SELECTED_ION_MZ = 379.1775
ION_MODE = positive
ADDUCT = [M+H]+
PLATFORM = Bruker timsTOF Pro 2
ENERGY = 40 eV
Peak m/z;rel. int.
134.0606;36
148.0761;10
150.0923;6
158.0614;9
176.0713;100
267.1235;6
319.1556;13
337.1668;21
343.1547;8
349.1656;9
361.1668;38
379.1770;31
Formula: C21H22N4O3
Smiles: CC(=O)Nc1cccc(C(=O)Nc2ccc3[nH]c(C4CCCO4)nc3c2)c1C
